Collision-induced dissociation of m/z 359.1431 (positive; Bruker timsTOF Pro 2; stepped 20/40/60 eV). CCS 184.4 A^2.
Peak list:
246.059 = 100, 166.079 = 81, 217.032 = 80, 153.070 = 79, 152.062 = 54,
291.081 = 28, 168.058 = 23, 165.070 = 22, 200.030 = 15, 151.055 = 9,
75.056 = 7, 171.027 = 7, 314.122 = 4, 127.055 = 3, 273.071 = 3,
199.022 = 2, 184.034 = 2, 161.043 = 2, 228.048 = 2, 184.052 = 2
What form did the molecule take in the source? [M+H]+
Which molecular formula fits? C19H22N2O3S
Groups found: amide, sulfonamide, benzene ring
Can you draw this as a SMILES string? NC(=O)CN(C1CCCC1)S(=O)(=O)c1ccccc1-c1ccccc1
